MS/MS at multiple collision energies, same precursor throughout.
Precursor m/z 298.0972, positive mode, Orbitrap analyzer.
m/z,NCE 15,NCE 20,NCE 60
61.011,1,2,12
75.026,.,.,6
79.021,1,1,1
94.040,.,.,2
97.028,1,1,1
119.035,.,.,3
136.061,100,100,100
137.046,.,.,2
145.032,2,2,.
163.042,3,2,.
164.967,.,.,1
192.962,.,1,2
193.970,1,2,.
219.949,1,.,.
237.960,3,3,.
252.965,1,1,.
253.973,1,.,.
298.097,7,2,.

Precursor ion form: [M+H]+. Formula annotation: C11H15N5O3S. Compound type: 5-deoxy-5-thionucleosides. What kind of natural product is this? Carbohydrates > Nucleosides. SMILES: CSCC1OC(n2cnc3c(N)ncnc32)C(O)C1O. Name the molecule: Methylthioadenosine.
